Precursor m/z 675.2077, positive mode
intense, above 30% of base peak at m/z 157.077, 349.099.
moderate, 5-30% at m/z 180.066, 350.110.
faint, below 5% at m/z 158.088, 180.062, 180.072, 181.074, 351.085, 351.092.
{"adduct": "[2M+Na]+", "formula": "C18H18N2O2S", "smiles": "O=S(=O)(CCc1ccccc1)Cc1ccn(-c2ccccc2)n1", "instrument": "Bruker timsTOF Pro 2", "collision_energy": "60 eV", "ccs": "248.0"}
